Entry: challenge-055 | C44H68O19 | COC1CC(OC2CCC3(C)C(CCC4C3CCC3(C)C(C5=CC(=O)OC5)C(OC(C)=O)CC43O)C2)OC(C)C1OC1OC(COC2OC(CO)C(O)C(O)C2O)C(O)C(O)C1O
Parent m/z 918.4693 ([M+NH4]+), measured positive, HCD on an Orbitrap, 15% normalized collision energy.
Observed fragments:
[171.065, 17] C8H11O4+
[203.092, 100] C9H15O5+
[365.144, 32] C15H25O10+
[375.254, 4] C23H35O4+
